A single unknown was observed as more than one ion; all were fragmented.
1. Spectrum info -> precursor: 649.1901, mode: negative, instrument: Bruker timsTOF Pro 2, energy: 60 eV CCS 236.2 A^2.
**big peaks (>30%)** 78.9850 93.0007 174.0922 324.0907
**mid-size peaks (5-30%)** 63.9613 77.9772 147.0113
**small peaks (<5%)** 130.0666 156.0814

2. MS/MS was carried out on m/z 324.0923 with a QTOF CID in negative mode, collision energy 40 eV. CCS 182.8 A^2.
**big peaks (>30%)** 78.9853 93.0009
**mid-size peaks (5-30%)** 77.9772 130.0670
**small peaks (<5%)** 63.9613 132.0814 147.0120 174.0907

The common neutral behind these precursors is 325.0987 from 649.1901 as [2M-H]-, 325.0996 from 324.0923 as [M-H]-.
{"formula": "C15H19NO5S", "fragments": "from the [M-H]- precursor, 132.0814 C9H10N-; 130.0670 C9H8N-; 93.0009 C2H5O2S-; 78.9853 CH3O2S-; 77.9772 CH2O2S-", "smiles": "O=S(C)(=O)CCCC(=O)N1CCc2c(cccc2C(=O)O)C1"}
